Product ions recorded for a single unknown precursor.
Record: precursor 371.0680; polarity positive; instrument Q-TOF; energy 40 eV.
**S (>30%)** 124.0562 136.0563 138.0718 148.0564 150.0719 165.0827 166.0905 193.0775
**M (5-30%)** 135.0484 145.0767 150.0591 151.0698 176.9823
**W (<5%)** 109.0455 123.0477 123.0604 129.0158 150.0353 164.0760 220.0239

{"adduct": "[M+H]+", "neutral_mass": "370.0599", "formula": "C16H13F3N2O3S", "rdbe": "10", "smiles": "O=C1CN(S(=O)(=O)c2c(F)cccc2F)CCN1c1cccc(F)c1"}
